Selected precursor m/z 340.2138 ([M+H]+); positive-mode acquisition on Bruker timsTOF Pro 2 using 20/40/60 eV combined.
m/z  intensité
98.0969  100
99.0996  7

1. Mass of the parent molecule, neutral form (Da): 339.2059
2. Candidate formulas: C11H27ClFN9 (+1.0 ppm), C16H26FN5O2 (-1.6 ppm), C19H25N5O (+1.8 ppm), C11H29N7O3S (+3.7 ppm), C13H27F2N5O3 (-4.9 ppm); 22 CHNOPSFCl formulas within 10 ppm
3. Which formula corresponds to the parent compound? C19H25N5O
4. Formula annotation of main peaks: 98.0969 C6H12N+
5. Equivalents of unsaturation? 10
6. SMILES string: NC(=O)c1ccc(CN(Cc2cncnc2)C2CCCNCC2)cc1
